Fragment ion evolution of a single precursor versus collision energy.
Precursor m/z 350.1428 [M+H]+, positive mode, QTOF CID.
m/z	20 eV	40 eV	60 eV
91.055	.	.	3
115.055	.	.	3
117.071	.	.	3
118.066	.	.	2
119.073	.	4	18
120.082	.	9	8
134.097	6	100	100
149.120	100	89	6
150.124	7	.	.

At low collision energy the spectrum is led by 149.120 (C10H15N+); at high energy, 134.097 (C9H12N+) takes over.
1. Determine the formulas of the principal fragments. 149.120 C10H15N+, 134.097 C9H12N+, 119.073 C8H9N+
2. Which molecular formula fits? C18H23NO4S
3. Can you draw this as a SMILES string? CCc1cccc(CC)c1NS(=O)(=O)c1cc(OC)ccc1OC
4. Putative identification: N-(2,6-diethylphenyl)-2,5-dimethoxybenzene-1-sulfonamide
